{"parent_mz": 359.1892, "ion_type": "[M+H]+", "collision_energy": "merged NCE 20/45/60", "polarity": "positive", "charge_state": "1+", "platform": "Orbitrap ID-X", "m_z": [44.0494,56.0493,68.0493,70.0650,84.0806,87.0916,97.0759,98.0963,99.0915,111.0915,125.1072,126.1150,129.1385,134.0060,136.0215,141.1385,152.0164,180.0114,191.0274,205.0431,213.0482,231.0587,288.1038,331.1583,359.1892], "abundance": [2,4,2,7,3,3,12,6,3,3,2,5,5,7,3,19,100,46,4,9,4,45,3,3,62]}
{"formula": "C19H26N4OS", "smiles": "CC(C)N1CCN(C2CCN(C(=O)c3nccc4ccsc34)C2)CC1"}
